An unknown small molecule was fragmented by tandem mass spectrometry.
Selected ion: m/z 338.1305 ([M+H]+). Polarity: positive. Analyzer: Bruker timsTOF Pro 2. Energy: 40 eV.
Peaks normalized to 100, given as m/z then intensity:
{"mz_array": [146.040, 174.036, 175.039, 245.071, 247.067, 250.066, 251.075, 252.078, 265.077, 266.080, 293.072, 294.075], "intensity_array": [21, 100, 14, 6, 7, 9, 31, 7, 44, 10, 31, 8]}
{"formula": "C19H16FN3O2", "rdbe": "13", "smiles": "CN(C)C(=O)c1cccc(NC(=O)c2cnc3ccc(F)cc3c2)c1", "name": "N-[3-(dimethylcarbamoyl)phenyl]-6-fluoroquinoline-3-carboxamide"}
